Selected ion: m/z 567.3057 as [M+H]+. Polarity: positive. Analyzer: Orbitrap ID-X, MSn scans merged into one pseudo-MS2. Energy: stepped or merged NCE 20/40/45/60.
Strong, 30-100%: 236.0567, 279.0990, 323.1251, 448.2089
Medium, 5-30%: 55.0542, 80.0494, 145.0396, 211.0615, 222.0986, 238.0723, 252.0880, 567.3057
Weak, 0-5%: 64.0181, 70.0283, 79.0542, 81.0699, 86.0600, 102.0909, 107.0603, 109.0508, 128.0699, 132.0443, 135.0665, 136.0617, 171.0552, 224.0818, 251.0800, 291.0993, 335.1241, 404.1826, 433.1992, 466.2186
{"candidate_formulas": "C25H42N8O5S (-2.6 ppm), C24H48FN6O2PS2 (-3.1 ppm), C28H38N8O5 (+3.4 ppm), C22H43FN8O6S (-4.6 ppm), C20H46N4O14 (-4.6 ppm); 160 CHNOPSFCl formulas within 5 ppm", "formula": "C28H38N8O5", "fragments": "448.2089 C23H26N7O3+, 323.1251 C16H15N6O2+, 211.0615 C11H7N4O+, 145.0396 C8H5N2O+, 107.0603 C6H7N2+, 102.0909 C5H12NO+, 80.0494 C5H6N+, 55.0542 C4H7+", "rdbe": "14", "smiles": "CC1CN(C(=O)Nc2ccc(-c3nc(N4CCOCC4)c4cnn(CCCCCCC(=O)NO)c4n3)cc2)CCO1", "name": "HDACs/mTOR Inhibitor 1"}
